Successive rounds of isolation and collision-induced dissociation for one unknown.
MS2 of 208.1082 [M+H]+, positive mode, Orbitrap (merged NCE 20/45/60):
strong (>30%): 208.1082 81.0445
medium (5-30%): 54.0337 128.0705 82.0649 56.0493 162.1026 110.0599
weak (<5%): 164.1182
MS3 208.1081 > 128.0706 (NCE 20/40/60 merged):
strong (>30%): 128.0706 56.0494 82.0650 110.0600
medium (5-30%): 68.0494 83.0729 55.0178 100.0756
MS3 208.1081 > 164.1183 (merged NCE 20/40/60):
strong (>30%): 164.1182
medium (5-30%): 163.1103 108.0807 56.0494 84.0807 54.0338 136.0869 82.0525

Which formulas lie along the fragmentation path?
C10H14N3O2+ -(C4H4N2)-> C6H10NO2+
C10H14N3O2+ -(CO2)-> C9H14N3+
Give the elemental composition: C10H13N3O2
SMILES: O=C(O)C1CCCN(c2cnccn2)C1
